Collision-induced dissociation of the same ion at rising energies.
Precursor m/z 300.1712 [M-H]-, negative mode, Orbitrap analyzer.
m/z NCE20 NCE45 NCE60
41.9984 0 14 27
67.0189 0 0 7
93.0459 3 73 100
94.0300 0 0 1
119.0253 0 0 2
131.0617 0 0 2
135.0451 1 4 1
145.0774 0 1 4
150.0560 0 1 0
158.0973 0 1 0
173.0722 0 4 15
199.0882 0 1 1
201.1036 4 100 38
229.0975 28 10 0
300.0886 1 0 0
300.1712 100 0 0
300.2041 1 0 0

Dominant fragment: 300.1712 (C17H22N3O2-) at low energy, 93.0459 (C5H5N2-) at high energy.
Question: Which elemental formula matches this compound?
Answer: C17H23N3O2
Question: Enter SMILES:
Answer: O=C(Nc1ccncc1)C1CCCCC1C(=O)N1CCCC1
